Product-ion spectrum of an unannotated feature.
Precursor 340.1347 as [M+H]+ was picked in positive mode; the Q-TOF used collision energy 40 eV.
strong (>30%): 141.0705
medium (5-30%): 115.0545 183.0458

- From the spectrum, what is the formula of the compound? C20H18FNO3
- What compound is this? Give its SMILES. c1cccc2cc(CNC(=O)c3c(F)ccc(OC)c3OC)ccc12
